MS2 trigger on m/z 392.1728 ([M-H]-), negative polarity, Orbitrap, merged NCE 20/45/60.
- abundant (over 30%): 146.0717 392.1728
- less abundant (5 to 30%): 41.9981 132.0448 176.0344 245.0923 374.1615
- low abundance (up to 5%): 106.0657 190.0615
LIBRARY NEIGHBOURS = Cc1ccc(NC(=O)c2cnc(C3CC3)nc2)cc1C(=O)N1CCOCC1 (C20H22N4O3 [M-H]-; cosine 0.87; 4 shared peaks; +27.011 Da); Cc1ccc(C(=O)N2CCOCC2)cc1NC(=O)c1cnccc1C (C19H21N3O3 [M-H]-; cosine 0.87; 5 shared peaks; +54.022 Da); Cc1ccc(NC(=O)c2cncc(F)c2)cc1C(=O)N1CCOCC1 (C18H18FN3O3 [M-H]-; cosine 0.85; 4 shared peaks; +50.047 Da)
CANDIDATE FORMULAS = C21H23N5O3 (0.0 ppm), C19H25F2N5S (+0.5 ppm), C13H27N7O5S (+1.6 ppm), C16H23F4N5O2 (+3.3 ppm), C20H28ClN3O3 (-4.7 ppm); 40 CHNOPSFCl formulas within 5 ppm
FORMULA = C21H23N5O3
FRAGMENTS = 374.1615 C21H20N5O2-, 245.0923 C13H13N2O3-, 146.0717 C8H8N3-, 132.0448 C8H6NO-, 41.9981 CNO-
SMILES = Cc1c(NC(=O)c2cnc3c(c2)c(C)nn3C)cccc1C(=O)N1CCOCC1
